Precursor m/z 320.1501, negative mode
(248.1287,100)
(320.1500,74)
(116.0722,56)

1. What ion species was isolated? [M-H]-
2. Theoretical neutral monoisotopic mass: 321.1576
3. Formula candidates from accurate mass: C17H23NO5 (-0.8 ppm), C14H24FNO6 (-4.3 ppm), C12H24ClF4N3 (-6.6 ppm), C15H22F3NO3 (+6.8 ppm); 26 CHNOPSFCl formulas within 10 ppm
4. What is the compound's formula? C17H23NO5
5. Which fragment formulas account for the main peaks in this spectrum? 248.1287 C14H18NO3-; 116.0722 C5H10NO2-
6. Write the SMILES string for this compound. CCN(CCC(=O)O)C(=O)CCc1ccc2c(c1)OCCCO2
7. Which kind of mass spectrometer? Bruker timsTOF Pro 2
8. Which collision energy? 20 eV
9. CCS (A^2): 182.7
